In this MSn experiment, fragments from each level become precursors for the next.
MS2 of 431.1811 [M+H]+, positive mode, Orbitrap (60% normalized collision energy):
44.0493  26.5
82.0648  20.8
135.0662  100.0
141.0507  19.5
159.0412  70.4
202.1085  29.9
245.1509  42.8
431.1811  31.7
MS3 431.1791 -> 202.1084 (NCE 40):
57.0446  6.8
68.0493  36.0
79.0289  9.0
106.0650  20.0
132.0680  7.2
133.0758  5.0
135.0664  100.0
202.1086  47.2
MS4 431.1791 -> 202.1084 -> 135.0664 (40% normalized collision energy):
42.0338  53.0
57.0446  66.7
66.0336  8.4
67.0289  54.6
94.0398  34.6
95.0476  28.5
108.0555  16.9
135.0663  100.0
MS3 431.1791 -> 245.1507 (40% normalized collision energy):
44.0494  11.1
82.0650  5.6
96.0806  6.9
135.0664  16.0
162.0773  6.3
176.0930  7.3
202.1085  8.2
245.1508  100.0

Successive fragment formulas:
C21H22F3N6O+ -(C11H10F3NO)-> C10H12N5+ -(C4H5N)-> C6H7N4+
C21H22F3N6O+ -(C9H5F3O)-> C12H17N6+
1. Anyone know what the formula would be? C21H21F3N6O
2. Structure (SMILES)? Cc1nnc2ccc(N3CC4CN(C(=O)Cc5cccc(C(F)(F)F)c5)CC4C3)nn12
